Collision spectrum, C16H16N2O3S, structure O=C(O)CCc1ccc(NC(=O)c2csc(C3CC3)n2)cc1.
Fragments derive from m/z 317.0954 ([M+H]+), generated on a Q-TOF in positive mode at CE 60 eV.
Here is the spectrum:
BEGIN PEAKS
77.039; 11 "C6H5+"
78.034; 3
79.055; 4 "C6H7+"
80.050; 31
83.991; 8 "C3H2NS+"
84.003; 7
84.975; 15
89.039; 3 "C7H5+"
90.034; 2 "C6H4N+"
90.047; 3 "C7H6+"
92.050; 6 "C6H6N+"
97.011; 93
103.055; 7 "C8H7+"
106.066; 18 "C7H8N+"
107.050; 6
122.006; 8 "C6H4NS+"
123.014; 7 "C6H5NS+"
124.022; 93 "C6H6NS+"
152.017; 100 "C7H6NOS+"
END PEAKS
